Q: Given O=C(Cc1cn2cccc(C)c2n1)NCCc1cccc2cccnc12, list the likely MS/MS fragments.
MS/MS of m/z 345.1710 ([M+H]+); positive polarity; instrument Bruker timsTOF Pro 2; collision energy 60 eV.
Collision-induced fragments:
| m/z | интенсивность [%] |
| --- | --- |
| 92.0498 | 20 |
| 117.0576 | 3 |
| 119.0609 | 38 |
| 128.0623 | 6 |
| 129.0694 | 5 |
| 130.0668 | 2 |
| 145.0765 | 100 |
| 154.0654 | 18 |
| 155.0725 | 10 |
| 156.0814 | 95 |
| 173.0712 | 24 |
Ion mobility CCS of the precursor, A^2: 185.9
